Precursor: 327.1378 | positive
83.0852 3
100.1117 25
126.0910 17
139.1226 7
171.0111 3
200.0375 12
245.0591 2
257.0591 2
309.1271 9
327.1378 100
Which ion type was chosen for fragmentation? [M+H]+
Formula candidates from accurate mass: C15H20ClFN4O (-1.4 ppm), C15H22N2O4S (+1.5 ppm), C10H20ClF5N4 (+2.6 ppm), C10H17F3N6O3 (-2.8 ppm), C12H20F6O3 (-3.5 ppm); 30 CHNOPSFCl formulas within 5 ppm
Which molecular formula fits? C15H22N2O4S
Fragment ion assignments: 309.1271 C15H21N2O3S+, 200.0375 C8H10NO3S+, 139.1226 C8H15N2+, 126.0910 C7H12NO+, 100.1117 C6H14N+, 83.0852 C6H11+
In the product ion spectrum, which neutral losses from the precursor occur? H2O (water) to 309.1271
What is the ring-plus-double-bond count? 6
Translate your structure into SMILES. COc1cccc(S(=O)(=O)NCC(=O)N2CCCCC2C)c1
Instrument: Orbitrap ID-X
CE: NCE 20
